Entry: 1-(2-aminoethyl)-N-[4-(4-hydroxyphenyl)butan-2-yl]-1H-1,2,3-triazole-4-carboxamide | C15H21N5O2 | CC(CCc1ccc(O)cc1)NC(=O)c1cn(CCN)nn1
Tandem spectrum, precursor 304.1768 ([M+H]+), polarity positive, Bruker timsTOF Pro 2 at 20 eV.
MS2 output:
83.061 6
107.050 43 C7H7O+
111.056 100
149.097 9 C10H13O+
156.089 18 C5H10N5O+
166.123 30 C10H16NO+
261.136 5 C13H17N4O2+
304.176 10 C15H22N5O2+
Collision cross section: 166.5
